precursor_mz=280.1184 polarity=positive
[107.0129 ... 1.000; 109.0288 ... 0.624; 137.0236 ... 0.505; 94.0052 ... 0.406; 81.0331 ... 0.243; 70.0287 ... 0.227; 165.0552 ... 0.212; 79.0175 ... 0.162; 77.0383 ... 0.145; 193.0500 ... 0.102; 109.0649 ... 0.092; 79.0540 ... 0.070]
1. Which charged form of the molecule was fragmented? [M+H]+
2. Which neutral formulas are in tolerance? C14H17NO5 (+1.6 ppm), C11H18FNO6 (-2.5 ppm), C8H18N5O4P (+5.3 ppm), C9H17F4NO4 (+6.3 ppm); 17 CHNOPSFCl formulas within 10 ppm
3. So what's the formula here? C14H17NO5
4. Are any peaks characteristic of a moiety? 77.0383 = phenyl
5. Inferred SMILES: COc1cc(C(=O)N2CCOCC2)cc2c1OCCO2
6. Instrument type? Bruker timsTOF Pro 2
7. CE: 60 eV
8. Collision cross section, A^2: 163.4
